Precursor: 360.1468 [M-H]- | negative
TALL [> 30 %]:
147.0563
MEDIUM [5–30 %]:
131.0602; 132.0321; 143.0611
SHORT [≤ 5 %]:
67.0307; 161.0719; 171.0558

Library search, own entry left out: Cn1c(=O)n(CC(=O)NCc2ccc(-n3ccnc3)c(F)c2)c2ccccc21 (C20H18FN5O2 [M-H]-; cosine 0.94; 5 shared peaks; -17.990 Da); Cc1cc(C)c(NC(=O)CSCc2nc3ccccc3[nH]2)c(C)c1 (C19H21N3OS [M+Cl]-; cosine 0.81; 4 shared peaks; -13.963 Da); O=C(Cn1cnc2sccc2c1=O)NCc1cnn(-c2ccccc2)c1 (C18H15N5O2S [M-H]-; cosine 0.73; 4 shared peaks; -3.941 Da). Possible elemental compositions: C20H19N5O2 (+0.6 ppm), C13H25F2NO8 (-2.1 ppm), C17H25F2NO3S (+4.9 ppm), C15H25FN3O4P (-7.2 ppm); 64 CHNOPSFCl formulas within 10 ppm. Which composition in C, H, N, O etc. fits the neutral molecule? C20H19N5O2. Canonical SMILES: Cn1c(=O)n(CC(=O)NCc2ccccc2-n2ccnc2)c2ccccc21. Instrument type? Bruker timsTOF Pro 2. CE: 40 eV. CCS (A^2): 198.3.
